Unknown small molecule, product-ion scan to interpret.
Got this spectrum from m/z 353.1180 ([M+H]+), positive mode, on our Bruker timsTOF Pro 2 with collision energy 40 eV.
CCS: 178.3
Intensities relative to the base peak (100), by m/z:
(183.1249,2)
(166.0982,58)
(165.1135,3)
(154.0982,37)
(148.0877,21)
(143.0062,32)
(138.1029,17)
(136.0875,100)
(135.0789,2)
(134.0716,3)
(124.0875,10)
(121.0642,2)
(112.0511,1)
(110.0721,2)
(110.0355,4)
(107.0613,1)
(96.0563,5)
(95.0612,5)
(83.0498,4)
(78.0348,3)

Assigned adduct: [M+H]+. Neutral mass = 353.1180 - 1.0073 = 352.1107 Da.
Elemental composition C16H18ClFN4O2 (+1.4 ppm, RDBE 9), picked from 101 formulas within 10 ppm.
Explaining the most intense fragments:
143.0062 C7H5ClF+, loss of C9H14N4O2
138.1029 C7H12N3+, loss of C9H7ClFNO2
83.0498 C5H7O+, loss of C11H12ClFN4O
The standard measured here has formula C16H18ClFN4O2 and structure Cc1nnc(C2OCCC2CNC(=O)Cc2ccc(F)cc2Cl)[nH]1.
